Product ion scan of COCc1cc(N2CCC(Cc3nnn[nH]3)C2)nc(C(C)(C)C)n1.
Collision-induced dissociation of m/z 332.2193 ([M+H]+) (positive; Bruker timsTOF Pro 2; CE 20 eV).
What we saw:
**high** 304.214, 332.220
**mid** 109.077, 289.202
**low** 196.145, 208.145
Ion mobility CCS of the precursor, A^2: 180.4
